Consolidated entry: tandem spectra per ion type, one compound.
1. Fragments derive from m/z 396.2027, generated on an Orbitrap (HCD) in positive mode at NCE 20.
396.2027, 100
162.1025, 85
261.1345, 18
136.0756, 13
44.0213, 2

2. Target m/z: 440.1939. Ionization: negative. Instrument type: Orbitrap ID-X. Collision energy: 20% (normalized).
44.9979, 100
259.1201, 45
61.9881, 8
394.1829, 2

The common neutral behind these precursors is 395.1954 from 396.2027 as [M+H]+, 395.1957 from 440.1939 as [M+HCOO]-.
{"formula": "C21H25N5O3", "fragments": "from the [M+HCOO]- precursor, 259.1201 C13H15N4O2-", "smiles": "C1C(C(=O)NC2CCCN(c3ncccn3)C2)CC(=O)N1c1ccccc1OC"}
